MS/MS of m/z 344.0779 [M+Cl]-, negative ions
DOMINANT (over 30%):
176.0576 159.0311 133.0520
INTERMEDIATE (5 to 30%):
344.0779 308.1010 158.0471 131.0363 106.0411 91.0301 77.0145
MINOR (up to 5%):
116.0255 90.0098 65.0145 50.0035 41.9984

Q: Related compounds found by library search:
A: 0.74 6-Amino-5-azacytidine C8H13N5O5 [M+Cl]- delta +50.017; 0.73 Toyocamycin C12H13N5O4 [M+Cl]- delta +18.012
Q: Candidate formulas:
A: C12H15N5O5 (+3.8 ppm), C10H12FN9O2 (-4.2 ppm), C10H17F2N5O2S (+4.5 ppm); 20 CHNOPSFCl formulas within 5 ppm
Q: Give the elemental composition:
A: C12H15N5O5
Q: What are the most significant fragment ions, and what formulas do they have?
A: 308.1010 C12H14N5O5-, 176.0576 C7H6N5O-, 159.0311 C7H3N4O-, 133.0520 C6H5N4-, 131.0363 C6H3N4-
Q: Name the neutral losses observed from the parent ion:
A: ClH (hydrogen chloride) to 308.1010
Q: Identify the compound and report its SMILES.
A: NC(=O)c1cn(C2OC(CO)C(O)C2O)c2ncnc(N)c12
Q: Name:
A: sangivamycin
Q: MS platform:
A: Orbitrap ID-X, MSn scans merged into one pseudo-MS2
Q: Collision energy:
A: stepped or merged NCE 20/30/40/60
